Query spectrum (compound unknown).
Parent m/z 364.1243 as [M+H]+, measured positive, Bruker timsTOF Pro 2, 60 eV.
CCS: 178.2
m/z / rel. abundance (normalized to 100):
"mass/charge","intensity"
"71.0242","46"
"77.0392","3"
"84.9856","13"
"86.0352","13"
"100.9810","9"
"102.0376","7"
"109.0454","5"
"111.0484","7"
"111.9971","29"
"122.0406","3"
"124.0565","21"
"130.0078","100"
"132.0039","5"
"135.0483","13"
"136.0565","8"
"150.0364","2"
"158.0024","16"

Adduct [M+H]+ -> M = 364.1243 - 1.0073 = 363.1170 Da
Taking C16H18FN5O2S from the 96 candidates at 10 ppm (+1.4 ppm error, RDBE 10).
Reading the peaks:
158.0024 C4H4N3O2S+, loss of C12H15FN2
136.0565 C8H7FN+, loss of C8H12N4O2S
124.0565 C7H7FN+, loss of C9H12N4O2S
122.0406 C7H5FN+, loss of C9H14N4O2S
109.0454 C7H6F+, loss of C9H13N5O2S; fluorobenzyl
100.9810 C2HN2OS+, loss of C14H18FN3O
86.0352 C2H4N3O+, loss of C14H15FN2OS
Identified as CCCn1c(O)nnc1SCC(=O)N(CCC#N)c1ccccc1F (molecular formula C16H18FN5O2S).
